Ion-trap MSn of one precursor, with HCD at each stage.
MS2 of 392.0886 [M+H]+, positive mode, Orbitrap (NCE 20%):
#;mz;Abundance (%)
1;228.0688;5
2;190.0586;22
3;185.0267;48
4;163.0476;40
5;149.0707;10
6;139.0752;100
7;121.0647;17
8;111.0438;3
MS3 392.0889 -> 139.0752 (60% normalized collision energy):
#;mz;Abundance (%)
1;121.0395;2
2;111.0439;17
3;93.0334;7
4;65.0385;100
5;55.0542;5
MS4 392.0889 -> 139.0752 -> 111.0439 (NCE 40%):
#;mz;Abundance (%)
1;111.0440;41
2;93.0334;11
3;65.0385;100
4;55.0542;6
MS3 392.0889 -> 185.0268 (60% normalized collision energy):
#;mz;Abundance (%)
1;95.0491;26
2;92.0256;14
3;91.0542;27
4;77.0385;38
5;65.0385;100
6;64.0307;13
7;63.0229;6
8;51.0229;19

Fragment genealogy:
C15H17F3N3O4S+ -(C7H8F3N3O)-> C8H9O3S+
Q: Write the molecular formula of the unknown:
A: C15H16F3N3O4S
Q: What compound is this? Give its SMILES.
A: CCOc1cccc(S(=O)(=O)NC(=O)C(C)n2ccc(C(F)(F)F)n2)c1
